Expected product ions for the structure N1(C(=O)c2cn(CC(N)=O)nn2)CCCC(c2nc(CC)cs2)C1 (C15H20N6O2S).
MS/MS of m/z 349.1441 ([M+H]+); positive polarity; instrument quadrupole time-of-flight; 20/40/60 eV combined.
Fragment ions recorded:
M/Z, Abund
82.0287, 15
94.0653, 12
97.0399, 18
125.0341, 13
126.0376, 17
127.0482, 21
139.0869, 7
140.0532, 38
164.0527, 7
166.0675, 8
168.0844, 41
180.0834, 18
195.0952, 19
197.1109, 49
223.0896, 13
247.0905, 8
265.1012, 10
276.1164, 8
321.1384, 51
349.1447, 100
